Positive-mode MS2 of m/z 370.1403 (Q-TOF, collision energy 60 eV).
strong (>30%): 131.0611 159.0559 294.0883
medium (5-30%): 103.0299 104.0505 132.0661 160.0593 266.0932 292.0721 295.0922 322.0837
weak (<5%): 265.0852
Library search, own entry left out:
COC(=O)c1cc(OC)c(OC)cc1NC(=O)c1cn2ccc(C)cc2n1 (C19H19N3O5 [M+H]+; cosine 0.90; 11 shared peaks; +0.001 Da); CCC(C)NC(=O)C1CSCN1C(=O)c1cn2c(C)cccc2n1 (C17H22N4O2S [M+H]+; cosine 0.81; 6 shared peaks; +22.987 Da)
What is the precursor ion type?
[M+H]+
Formula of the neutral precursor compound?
C19H19N3O5
Assign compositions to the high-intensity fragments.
322.0837 C17H12N3O4+, 294.0883 C16H12N3O3+, 292.0721 C16H10N3O3+, 266.0932 C15H12N3O2+, 159.0559 C9H7N2O+, 131.0611 C8H7N2+, 104.0505 C7H6N+
Output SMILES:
COC(=O)c1cc(OC)c(OC)cc1NC(=O)c1cn2c(C)cccc2n1
